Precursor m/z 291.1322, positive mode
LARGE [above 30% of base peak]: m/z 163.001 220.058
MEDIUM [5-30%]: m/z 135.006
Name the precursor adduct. [M+H]+. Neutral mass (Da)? 290.1242. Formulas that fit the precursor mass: C13H17F3N2O2 (+2.5 ppm), C11H22F3O3P (-3.2 ppm), C6H14F4N8O (+7.8 ppm); 26 CHNOPSFCl formulas within 10 ppm. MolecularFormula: C13H17F3N2O2. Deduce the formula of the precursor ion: C13H18F3N2O2+. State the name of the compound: N-methyl-N-[2-(pyrrolidin-1-yl)ethyl]-2-(trifluoromethyl)furan-3-carboxamide. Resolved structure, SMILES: CN(CCN1CCCC1)C(=O)c1ccoc1C(F)(F)F. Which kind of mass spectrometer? Bruker timsTOF Pro 2. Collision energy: 40 eV. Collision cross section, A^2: 157.5.
